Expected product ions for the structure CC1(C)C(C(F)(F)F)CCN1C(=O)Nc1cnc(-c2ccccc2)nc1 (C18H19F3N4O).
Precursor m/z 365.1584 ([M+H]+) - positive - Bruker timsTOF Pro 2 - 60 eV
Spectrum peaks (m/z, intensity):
Dominant (over 30%): 198.067 [C11H8N3O+]
Intermediate (5 to 30%): 93.008, 116.050, 120.019 [C5H2N3O+], 143.061, 170.071 [C10H8N3+], 171.056
Minor (up to 5%): 104.050 [C7H6N+]
CCS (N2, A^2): 188.7
